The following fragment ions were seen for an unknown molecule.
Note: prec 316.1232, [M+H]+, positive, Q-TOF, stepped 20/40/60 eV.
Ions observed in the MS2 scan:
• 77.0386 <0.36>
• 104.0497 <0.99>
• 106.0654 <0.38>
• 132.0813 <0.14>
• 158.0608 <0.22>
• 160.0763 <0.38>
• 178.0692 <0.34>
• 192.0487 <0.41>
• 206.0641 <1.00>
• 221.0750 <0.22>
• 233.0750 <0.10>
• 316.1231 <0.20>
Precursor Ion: C15H18N5OS+
Diagnostic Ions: 77.0386 = phenyl
Formula: C15H17N5OS
Groups: lactam, thioether, benzene ring
Smiles: O=C1C(SCc2nnnn2C2CC2)CCN1c1ccccc1
